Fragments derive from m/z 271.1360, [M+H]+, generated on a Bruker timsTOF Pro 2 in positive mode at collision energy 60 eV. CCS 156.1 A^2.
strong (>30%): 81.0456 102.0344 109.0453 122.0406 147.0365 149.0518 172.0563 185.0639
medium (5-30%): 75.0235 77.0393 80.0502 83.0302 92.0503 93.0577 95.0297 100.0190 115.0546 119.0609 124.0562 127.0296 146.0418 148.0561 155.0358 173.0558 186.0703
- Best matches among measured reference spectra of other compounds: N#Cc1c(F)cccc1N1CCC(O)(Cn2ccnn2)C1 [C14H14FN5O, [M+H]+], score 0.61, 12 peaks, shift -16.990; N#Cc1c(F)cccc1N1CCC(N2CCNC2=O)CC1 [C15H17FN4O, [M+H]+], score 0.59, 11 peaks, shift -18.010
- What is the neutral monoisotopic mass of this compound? 270.1281
- Based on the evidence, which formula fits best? C15H15FN4
- Peaks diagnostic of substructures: 109.0453 = fluorobenzyl
- Which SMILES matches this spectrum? N#Cc1c(F)cccc1N1CCCC(c2ccn[nH]2)C1
